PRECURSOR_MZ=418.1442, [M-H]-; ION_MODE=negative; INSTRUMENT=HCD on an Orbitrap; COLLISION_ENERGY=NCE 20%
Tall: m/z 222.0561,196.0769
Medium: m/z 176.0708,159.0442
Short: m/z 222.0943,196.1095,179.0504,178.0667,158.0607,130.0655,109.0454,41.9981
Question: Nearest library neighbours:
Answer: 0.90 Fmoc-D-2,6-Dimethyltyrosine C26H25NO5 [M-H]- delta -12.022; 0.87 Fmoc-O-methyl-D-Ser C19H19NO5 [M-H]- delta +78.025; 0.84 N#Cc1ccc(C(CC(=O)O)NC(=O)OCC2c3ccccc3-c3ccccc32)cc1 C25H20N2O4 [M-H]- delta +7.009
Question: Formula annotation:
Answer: C25H22FNO4
Question: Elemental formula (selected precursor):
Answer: C25H21FNO4-
Question: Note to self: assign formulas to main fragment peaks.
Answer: 176.0708 C10H10NO2-, 159.0442 C10H7O2-, 109.0454 C7H6F-
Question: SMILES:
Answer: CC(Cc1ccccc1F)(NC(=O)OCC1c2ccccc2-c2ccccc21)C(=O)O
